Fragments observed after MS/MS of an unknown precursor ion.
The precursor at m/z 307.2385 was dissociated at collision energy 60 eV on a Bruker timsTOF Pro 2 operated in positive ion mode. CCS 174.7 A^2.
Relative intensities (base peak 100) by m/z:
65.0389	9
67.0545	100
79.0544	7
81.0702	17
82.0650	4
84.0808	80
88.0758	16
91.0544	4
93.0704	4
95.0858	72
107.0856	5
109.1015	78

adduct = [M+H]+
formula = C18H30N2O2
smiles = O=C(CC1CC2CCC1C2)N1CCC(N2CCOCC2)CC1
